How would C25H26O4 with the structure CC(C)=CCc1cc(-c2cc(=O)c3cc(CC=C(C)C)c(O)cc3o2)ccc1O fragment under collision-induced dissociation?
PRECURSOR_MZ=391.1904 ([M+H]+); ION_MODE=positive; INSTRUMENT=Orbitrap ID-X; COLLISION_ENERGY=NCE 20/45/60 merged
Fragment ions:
**+++ 30-100%** 279.065 335.128 391.190
**++ 5-30%** 149.023 167.034 280.073 336.136
**+ 0-5%** 65.038 93.033 121.028 223.075 251.070 252.078
